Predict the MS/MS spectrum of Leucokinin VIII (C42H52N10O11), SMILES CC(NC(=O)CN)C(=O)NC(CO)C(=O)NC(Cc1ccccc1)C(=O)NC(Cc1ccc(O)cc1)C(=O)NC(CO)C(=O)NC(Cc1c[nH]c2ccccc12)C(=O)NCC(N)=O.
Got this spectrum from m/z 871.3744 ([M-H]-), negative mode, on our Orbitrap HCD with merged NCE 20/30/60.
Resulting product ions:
S (30-100%): 73.0406 [C2H5N2O-], 95.0247, 99.0198 [C3H3N2O2-], 113.0357, 130.0623, 144.0776, 156.0420, 169.0727, 183.0882, 187.0833, 201.0988, 300.9979
